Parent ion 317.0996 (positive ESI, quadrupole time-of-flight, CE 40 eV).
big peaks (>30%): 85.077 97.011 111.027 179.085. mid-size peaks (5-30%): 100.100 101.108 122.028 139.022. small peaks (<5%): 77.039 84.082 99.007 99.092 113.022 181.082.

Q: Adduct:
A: [M+H]+
Q: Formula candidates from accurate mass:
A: C13H20N2O3S2 (+2.5 ppm), C12H16F4O5 (-3.4 ppm), C9H19F2N4O2PS (-3.5 ppm); 61 CHNOPSFCl formulas within 10 ppm
Q: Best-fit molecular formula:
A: C13H20N2O3S2
Q: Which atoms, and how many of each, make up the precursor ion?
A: C13H21N2O3S2+
Q: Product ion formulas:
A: 179.085 C6H15N2O2S+, 111.027 C6H7S+, 97.011 C5H5S+
Q: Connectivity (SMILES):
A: CC1CN(C(=O)CCc2ccsc2)CCN1S(C)(=O)=O
